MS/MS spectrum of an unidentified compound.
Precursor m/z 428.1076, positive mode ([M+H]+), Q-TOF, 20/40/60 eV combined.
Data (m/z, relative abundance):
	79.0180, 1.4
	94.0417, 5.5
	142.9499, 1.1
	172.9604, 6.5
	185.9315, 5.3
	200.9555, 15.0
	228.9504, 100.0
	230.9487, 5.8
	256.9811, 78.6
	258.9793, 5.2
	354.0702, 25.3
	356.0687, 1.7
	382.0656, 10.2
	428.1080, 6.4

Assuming [M+H]+, what neutral mass results? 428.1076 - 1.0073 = 427.1003 Da.
The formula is C19H26BrNO5 (+2.1 ppm, RDBE 7).
Identify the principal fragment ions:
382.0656 C17H21BrNO4+, loss of ethanol (C2H6O)
354.0702 C16H21BrNO3+, loss of C3H6O2 (methyl acetate or propionic acid)
256.9811 C10H10BrO3+, loss of C9H17NO2
228.9504 C8H6BrO3+, loss of C11H21NO2
200.9555 C7H6BrO2+, loss of C12H21NO3
Here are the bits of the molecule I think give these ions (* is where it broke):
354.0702 *C1(NC(=O)c2cc(Br)c(OCC)c(OC)c2)CCCCC1
256.9811 *C(=O)c1cc(Br)c(OCC)c(OC)c1
228.9504 *Oc1c(Br)cc(C(*)=O)cc1OC
200.9555 *Oc1c(Br)cc(*)cc1OC
So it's CCOC(=O)C1(NC(=O)c2cc(Br)c(OCC)c(OC)c2)CCCCC1, which fits C19H26BrNO5.
